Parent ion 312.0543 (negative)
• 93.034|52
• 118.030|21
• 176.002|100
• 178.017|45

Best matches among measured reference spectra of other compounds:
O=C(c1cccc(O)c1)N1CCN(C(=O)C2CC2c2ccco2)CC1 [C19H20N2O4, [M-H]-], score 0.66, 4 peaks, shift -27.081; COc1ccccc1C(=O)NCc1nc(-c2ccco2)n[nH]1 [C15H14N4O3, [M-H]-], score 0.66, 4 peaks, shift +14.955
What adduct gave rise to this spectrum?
[M-H]-
Which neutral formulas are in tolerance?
C11H17F2NO3S2 (-0.7 ppm), C16H12ClN3O2 (-0.7 ppm), C9H17ClF4NO2P (-1.9 ppm), C11H13Cl2N7 (+2.0 ppm), C12H10F3N5S (+2.2 ppm); 27 CHNOPSFCl formulas within 5 ppm
Empirical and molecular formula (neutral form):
C16H12ClN3O2
Peak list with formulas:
178.017 C8H5ClN3-; 176.002 C8H3ClN3-; 118.030 C7H4NO-; 93.034 C6H5O-
Index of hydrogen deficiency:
12
What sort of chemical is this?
Diazanaphthalenes / Benzodiazines
What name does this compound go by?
MBCQ
Annotated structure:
Clc1ccc2ncnc(NCc3ccc4c(c3)OCO4)c2c1
MS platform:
Orbitrap ID-X
Which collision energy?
60% (normalized)
